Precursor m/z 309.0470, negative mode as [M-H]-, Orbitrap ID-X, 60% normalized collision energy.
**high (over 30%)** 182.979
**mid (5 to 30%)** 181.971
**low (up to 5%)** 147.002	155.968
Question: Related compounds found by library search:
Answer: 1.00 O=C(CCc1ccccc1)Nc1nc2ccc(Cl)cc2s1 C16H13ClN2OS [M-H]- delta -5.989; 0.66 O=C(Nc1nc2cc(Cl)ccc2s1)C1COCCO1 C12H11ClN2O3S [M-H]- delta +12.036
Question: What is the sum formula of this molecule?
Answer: C14H15ClN2O2S
Question: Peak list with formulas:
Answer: 182.979 C7H4ClN2S-; 181.971 C7H3ClN2S-
Question: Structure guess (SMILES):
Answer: c12ccc(Cl)cc1sc(NC(=O)CCC1CCCO1)n2
